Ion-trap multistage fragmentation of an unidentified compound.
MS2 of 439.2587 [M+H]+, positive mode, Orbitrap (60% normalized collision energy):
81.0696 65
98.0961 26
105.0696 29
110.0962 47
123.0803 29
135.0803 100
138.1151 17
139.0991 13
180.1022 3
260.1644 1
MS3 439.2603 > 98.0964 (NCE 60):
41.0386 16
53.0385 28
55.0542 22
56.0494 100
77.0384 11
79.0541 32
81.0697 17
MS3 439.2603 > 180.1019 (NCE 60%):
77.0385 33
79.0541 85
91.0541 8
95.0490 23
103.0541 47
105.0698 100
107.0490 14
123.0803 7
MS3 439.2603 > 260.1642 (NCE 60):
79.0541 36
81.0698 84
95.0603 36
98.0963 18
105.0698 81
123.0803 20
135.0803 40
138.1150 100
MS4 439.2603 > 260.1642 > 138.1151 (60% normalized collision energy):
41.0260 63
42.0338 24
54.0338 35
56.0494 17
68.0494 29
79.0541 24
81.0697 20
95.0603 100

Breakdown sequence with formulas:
C26H35N2O4+ -(C20H23NO4)-> C6H12N+
C26H35N2O4+ -(C16H21NO2)-> C10H14NO2+
C26H35N2O4+ -(C10H13NO2)-> C16H22NO2+
- Proposed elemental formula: C26H34N2O4
- Annotated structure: c1(OCC(=O)NC2CCCCC2NC(=O)COc2cc(C)ccc2C)cc(C)ccc1C
